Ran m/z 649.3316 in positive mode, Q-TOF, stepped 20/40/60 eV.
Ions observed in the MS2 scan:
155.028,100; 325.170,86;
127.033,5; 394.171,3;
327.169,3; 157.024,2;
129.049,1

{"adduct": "[2M+H]+", "neutral_mass": "324.1620", "formula": "C15H24N4O2S", "smiles": "CCNc1ncc(C(=O)NC2CCC(=O)NC2C(C)(C)C)s1"}
